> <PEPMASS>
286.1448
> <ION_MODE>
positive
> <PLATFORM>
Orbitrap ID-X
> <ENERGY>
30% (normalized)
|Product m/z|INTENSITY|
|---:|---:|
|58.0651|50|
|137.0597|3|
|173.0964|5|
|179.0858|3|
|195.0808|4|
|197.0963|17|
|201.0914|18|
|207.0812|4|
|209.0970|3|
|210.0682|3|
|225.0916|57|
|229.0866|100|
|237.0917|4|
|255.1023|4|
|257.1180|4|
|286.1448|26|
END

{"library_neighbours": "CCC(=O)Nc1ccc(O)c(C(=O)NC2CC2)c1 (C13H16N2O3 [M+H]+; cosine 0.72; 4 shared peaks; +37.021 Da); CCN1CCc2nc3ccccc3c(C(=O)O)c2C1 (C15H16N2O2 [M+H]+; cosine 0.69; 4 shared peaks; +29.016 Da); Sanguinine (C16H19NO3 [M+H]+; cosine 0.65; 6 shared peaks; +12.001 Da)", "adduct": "[M+H]+", "formula": "C17H19NO3", "precursor_ion": "C17H20NO3+", "fragments": "229.0866 C14H13O3+, 225.0916 C15H13O2+, 207.0812 C15H11O+, 201.0914 C13H13O2+, 197.0963 C14H13O+, 195.0808 C14H11O+, 173.0964 C12H13O+, 58.0651 C3H8N+", "rdbe": "9", "smiles": "COc1ccc2c3c1OC1CC(=O)C=CC31CCN(C)C2", "name": "Galanthaminone"}
